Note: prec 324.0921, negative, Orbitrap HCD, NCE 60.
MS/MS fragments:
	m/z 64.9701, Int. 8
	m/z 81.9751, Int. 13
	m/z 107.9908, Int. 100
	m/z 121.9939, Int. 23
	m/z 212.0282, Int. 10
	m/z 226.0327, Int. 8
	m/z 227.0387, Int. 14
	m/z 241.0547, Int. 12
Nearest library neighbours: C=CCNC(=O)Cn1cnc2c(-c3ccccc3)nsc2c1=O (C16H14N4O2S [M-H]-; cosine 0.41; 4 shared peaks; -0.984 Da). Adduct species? [M-H]-. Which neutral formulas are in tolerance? C16H15N5OS (-1.1 ppm), C16H21ClNO2P (-1.4 ppm), C18H16ClN3O (+3.7 ppm), C17H16N3O2P (+4.2 ppm); 29 CHNOPSFCl formulas within 5 ppm. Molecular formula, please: C16H15N5OS. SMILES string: O=C(CNc1nc(-c2ccccn2)nc2sccc12)NC1CC1.
